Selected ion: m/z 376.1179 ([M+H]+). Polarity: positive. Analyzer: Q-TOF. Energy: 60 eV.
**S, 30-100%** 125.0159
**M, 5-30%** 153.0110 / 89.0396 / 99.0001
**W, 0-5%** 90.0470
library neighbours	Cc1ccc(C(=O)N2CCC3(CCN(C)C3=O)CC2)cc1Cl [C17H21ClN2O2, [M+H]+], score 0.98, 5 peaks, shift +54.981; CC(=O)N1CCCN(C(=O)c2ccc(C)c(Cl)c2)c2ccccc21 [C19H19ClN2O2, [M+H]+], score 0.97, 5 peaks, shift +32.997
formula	C17H18ClN5O3
fragments	153.0110 C8H6ClO+; 125.0159 C7H6Cl+; 89.0396 C7H5+
rdbe	11
smiles	Cc1ccc(Cl)cc1C(=O)N1CCC(NC(=O)c2cc(C(N)=O)[nH]n2)C1
